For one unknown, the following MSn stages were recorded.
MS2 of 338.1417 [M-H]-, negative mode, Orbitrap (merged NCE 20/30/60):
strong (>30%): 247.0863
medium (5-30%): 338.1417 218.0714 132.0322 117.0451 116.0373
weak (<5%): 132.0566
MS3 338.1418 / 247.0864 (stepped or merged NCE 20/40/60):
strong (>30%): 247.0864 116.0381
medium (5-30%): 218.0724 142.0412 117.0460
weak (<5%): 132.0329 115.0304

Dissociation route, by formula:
C21H16N5-, minus C7H7 gives C14H9N5-
{"formula": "C21H17N5", "smiles": "c1ccc(Cn2c3ccccc3n3c(Nc4ccccc4)nnc23)cc1"}
